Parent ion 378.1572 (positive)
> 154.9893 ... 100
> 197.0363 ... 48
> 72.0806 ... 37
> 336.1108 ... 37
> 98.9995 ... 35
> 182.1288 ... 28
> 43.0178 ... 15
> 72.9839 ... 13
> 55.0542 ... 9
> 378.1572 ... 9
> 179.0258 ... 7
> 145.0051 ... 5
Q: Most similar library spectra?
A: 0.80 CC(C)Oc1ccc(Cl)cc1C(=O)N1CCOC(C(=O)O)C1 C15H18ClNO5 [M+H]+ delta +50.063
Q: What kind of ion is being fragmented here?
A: [M+H]+
Q: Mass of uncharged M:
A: 377.1506
Q: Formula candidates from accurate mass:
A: C13H25F2NO9 (+0.5 ppm), C19H24ClN3O3 (-1.8 ppm), C19H27Cl2F2N (+2.8 ppm), C14H27ClF3N3OS (-4.3 ppm), C17H23ClF3N3O (+4.6 ppm); 47 CHNOPSFCl formulas within 5 ppm
Q: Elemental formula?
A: C19H24ClN3O3
Q: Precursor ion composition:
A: C19H25ClN3O3+
Q: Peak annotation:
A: 336.1108 C16H19ClN3O3+, 197.0363 C10H10ClO2+, 154.9893 C7H4ClO2+, 98.9995 C5H4Cl+, 72.0806 C4H10N+
Q: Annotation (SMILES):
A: CC(C)Oc1ccc(Cl)cc1C(=O)NC(c1nc(C2CC2)no1)C(C)C
Q: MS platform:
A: Orbitrap ID-X, MSn scans merged into one pseudo-MS2
Q: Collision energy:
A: merged NCE 15/20/40/60
